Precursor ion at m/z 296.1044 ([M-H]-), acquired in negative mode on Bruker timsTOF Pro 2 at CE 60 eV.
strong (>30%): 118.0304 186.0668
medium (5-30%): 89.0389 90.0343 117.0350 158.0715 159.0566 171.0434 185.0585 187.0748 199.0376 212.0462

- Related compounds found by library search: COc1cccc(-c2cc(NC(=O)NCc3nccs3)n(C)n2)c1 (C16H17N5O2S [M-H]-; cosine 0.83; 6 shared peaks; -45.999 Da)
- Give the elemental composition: C16H15N3O3
- Annotated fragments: 212.0462 C11H6N3O2-; 186.0668 C10H8N3O-; 158.0715 C9H8N3-; 89.0389 C7H5-
- SMILES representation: COc1cccc(-c2cc(NC(=O)c3ccoc3)n(C)n2)c1
- So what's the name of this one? N-[3-(3-methoxyphenyl)-1-methyl-1H-pyrazol-5-yl]furan-3-carboxamide
